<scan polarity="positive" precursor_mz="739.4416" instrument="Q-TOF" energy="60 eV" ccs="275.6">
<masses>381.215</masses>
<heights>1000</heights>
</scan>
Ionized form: [2M+Na]+
Suggest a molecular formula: C21H30N2O3
Fragment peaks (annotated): 381.215 C21H30N2NaO3+
